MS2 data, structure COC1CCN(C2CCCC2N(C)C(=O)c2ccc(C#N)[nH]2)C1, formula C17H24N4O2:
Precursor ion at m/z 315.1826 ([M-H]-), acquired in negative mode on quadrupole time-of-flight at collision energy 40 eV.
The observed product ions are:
big peaks [30-100%]: 91.0307; 148.0506; 315.1835 | mid-size peaks [5-30%]: 90.0213; 92.0293; 118.0167; 118.0479; 157.0760; 214.0990 | small peaks [0-5%]: 105.0454; 118.0299; 281.1363
CCS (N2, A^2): 176.6
